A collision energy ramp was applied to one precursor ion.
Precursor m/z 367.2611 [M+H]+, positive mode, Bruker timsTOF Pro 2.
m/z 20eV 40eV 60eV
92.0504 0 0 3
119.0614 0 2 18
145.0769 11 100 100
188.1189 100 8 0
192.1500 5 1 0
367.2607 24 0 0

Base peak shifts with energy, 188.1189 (C11H14N3+) first, then 145.0769 (C9H9N2+) at the top of the ramp.
1. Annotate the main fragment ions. 188.1189 C11H14N3+; 145.0769 C9H9N2+; 119.0614 C7H7N2+
2. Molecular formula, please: C21H30N6
3. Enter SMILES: Cc1ccc2nc(CN(C)CC3CCCN(C)C3c3cnn(C)c3)cn2c1
